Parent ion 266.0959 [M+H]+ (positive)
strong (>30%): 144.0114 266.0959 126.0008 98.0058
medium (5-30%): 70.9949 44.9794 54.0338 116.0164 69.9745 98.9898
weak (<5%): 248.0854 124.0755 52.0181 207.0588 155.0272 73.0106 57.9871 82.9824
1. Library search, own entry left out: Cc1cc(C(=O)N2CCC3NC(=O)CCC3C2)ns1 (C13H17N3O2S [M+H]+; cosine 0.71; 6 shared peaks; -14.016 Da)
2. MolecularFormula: C12H15N3O2S
3. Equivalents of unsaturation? 7
4. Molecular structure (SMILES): Cc1cc(C(=O)N2CCC3(CNC(=O)C3)C2)ns1
5. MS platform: Orbitrap ID-X, MSn scans merged into one pseudo-MS2
6. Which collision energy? NCE 20/40/45/60 merged
